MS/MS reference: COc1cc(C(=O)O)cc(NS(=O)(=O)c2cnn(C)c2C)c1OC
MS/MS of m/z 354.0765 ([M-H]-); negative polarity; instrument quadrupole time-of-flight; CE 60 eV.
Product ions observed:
280.040 189
252.045 934
216.078 149
188.083 109
159.024 523
158.016 114
136.040 92
134.024 95
122.025 439
95.061 999
94.030 171
93.022 129
